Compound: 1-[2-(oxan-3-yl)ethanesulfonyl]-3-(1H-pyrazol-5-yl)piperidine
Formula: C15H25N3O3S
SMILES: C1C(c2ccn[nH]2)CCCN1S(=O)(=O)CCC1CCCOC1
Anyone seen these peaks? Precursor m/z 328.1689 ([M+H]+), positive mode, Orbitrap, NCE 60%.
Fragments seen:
120.0678 30
113.0957 43
95.0852 100
71.0488 98
69.0695 27
67.0539 100
55.0540 86
43.0541 29
